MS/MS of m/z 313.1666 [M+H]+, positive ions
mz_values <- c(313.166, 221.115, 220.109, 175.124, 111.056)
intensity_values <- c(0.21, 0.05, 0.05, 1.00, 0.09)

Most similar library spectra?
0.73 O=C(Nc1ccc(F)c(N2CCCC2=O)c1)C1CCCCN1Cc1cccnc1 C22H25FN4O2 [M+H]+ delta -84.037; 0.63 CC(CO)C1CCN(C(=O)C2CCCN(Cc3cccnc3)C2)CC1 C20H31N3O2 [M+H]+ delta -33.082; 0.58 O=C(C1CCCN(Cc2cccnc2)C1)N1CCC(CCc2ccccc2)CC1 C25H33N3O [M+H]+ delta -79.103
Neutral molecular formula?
C17H20N4O2
Any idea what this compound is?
N-(3-hydroxypyridin-2-yl)-1-[(pyridin-3-yl)methyl]piperidine-2-carboxamide
Suggested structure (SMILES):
O=C(Nc1ncccc1O)C1CCCCN1Cc1cccnc1
Which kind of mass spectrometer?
Bruker timsTOF Pro 2
CE:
20 eV
Collision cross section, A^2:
175.0
